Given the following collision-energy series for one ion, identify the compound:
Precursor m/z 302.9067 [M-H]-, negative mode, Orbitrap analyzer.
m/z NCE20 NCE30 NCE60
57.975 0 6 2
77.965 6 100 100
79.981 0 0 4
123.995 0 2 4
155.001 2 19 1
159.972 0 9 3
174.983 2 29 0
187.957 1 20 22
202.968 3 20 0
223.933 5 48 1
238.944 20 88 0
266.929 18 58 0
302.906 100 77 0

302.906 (C6H5Cl2N2O4S2-) is most intense at low collision energy but is overtaken by 77.965 (NO2S-) at high collision energy.
1. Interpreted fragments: 266.929 C6H4ClN2O4S2-; 223.933 C6H4Cl2NO2S-; 187.957 C6H3ClNO2S-; 77.965 NO2S-
2. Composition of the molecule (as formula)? C6H6Cl2N2O4S2
3. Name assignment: dichlorphenamide
4. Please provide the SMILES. NS(=O)(=O)c1cc(Cl)c(Cl)c(S(N)(=O)=O)c1
